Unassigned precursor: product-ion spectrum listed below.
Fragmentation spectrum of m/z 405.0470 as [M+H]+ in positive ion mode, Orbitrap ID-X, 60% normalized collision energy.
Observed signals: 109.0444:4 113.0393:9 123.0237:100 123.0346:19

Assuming [M+H]+, what neutral mass results? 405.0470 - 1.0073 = 404.0397 Da.
Elemental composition C19H14ClFN2O3S (-0.1 ppm, RDBE 13), picked from 141 formulas within 5 ppm.
Explaining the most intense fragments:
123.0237 C7H4FO+, loss of C12H11ClN2O2S
109.0444 C7H6F+, loss of C12H9ClN2O3S; fluorobenzyl
Which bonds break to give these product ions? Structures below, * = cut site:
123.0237 *C(=O)c1ccc(F)cc1
Best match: COc1ccc(-n2ccnc(SCC(=O)c3ccc(F)cc3)c2=O)cc1Cl [C19H14ClFN2O3S]
